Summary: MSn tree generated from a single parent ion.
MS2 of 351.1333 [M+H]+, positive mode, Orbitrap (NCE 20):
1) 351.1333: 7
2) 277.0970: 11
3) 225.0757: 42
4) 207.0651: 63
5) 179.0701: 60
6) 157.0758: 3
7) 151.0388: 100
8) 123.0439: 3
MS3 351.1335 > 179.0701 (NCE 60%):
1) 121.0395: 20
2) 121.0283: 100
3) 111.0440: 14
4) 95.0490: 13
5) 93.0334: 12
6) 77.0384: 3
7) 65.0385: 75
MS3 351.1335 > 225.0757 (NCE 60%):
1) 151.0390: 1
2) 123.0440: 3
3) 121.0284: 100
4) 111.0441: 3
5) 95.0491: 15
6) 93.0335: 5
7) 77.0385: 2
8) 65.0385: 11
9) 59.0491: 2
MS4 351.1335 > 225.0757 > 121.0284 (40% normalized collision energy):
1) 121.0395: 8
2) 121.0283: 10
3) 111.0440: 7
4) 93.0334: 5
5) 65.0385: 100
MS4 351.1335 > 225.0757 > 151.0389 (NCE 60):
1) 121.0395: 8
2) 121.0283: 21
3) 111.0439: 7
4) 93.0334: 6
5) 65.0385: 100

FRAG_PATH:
C20H19N2O4+ -(C10H8N2O)-> C10H11O3+
1. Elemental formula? C20H18N2O4
2. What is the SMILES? CCOC(=O)COc1ccccc1C(=O)c1cnn(-c2ccccc2)c1
